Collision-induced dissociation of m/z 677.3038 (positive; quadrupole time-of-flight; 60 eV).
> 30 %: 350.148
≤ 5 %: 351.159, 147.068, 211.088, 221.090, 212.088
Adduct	[2M+Na]+
Formula	C18H21N3O3
Fragments	350.148 C18H21N3NaO3+, 211.088 C13H11N2O+
Smiles	CNC(=O)c1ccc(CN(C)C2CCN(c3ccccc3)C2=O)o1
Name	N-methyl-5-{[methyl(2-oxo-1-phenylpyrrolidin-3-yl)amino]methyl}furan-2-carboxamide
